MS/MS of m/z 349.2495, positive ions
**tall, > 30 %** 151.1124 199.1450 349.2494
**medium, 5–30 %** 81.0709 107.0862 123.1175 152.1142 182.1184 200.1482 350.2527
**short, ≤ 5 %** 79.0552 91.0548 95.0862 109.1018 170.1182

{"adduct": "[M+H]+", "candidate_formulas": "C17H33FN2O4 (-0.6 ppm), C13H32N8OS (+0.7 ppm), C20H32N2O3 (+2.7 ppm), C18H34F2N2S (+3.3 ppm); 17 CHNOPSFCl formulas within 10 ppm", "formula": "C20H32N2O3", "fragments": "199.1450 C10H19N2O2+; 182.1184 C10H16NO2+; 151.1124 C10H15O+; 107.0862 C8H11+; 81.0709 C6H9+", "groups": "amide, piperidine", "smiles": "C1COC(C2CCN(C(=O)C=C3CCC(C)(C)CC3)CC2)C1C(N)=O", "name": "(2R,3S)-2-{1-[2-(4,4-dimethylcyclohexylidene)acetyl]piperidin-4-yl}oxolane-3-carboxamide", "instrument": "Bruker timsTOF Pro 2", "collision_energy": "20/40/60 eV combined", "ccs": "191.2"}
